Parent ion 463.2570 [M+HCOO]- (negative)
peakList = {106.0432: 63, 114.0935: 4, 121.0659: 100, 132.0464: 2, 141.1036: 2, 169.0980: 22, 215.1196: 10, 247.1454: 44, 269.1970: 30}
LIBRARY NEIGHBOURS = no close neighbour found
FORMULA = C22H34N4O4
FRAGMENTS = 269.1970 C13H25N4O2-; 247.1454 C14H19N2O2-; 121.0659 C8H9O-
RDBE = 8
GROUPS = amide, methoxy, urea, benzene ring
SMILES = CCC(C)NC(=O)CCNC(=O)N1CCCN(C(=O)Cc2ccccc2OC)CC1
INSTRUMENT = Bruker timsTOF Pro 2
COLLISION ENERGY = 40 eV
CCS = 207.8
